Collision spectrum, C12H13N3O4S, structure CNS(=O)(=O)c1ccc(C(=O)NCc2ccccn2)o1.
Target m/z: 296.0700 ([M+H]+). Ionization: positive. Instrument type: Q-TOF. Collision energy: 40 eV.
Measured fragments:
<mzs>92.050 188.001 68.050 96.045 124.040 111.008 78.001 130.066 155.061 65.039 199.050 95.013</mzs>
<intensities>100 21 12 12 12 8 8 6 5 5 4 3</intensities>
